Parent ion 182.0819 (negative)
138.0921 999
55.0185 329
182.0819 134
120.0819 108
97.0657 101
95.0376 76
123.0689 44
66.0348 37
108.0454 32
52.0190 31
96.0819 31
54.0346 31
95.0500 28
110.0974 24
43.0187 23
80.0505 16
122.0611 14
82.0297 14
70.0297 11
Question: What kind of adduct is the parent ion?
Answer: [M-H]-
Question: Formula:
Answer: C9H13NO3
Question: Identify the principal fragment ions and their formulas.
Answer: 138.0921 C8H12NO-; 123.0689 C7H9NO-; 120.0819 C8H10N-; 108.0454 C6H6NO-; 96.0819 C6H10N-; 95.0376 C5H5NO-; 66.0348 C4H4N-; 52.0190 C3H2N-
Question: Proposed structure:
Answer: Cc1nc(CC(C)C)oc1C(=O)O
Question: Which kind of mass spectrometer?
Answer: Orbitrap ID-X, MSn scans merged into one pseudo-MS2
Question: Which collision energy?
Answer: stepped or merged NCE 15/20/40/60
